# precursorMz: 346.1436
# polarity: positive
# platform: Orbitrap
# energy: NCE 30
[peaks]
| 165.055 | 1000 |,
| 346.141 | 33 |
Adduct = [M+H]+
Neutral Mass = 345.1365
Formula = C22H19NO3
Smiles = COc1cccc(C(=O)Nc2ccc3c(c2)Cc2ccccc2-3)c1OC
